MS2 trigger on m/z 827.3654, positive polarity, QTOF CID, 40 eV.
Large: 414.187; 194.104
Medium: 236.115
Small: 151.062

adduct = [2M+H]+
formula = C17H22F3N7O2
smiles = Cc1nn(CC(F)(F)F)c(C)c1C1COCCN1C(=O)c1nc2n(n1)CCCN2
